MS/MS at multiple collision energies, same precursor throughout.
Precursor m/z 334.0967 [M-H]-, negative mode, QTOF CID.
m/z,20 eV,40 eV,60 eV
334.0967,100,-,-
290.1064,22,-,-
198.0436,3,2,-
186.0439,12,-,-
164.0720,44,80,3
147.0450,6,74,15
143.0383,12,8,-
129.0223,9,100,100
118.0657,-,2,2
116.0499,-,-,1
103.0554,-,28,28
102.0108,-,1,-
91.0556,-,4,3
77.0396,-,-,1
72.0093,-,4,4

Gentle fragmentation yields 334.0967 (C16H17ClN3O3-) as the main ion, while stronger fragmentation makes 129.0223 (C5H6ClN2-) the main ion.
Q: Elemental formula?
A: C16H18ClN3O3
Q: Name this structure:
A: (2R)-2-[2-(4-chloro-3,5-dimethyl-1H-pyrazol-1-yl)acetamido]-3-phenylpropanoic acid
Q: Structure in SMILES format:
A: Cc1nn(CC(=O)NC(Cc2ccccc2)C(=O)O)c(C)c1Cl
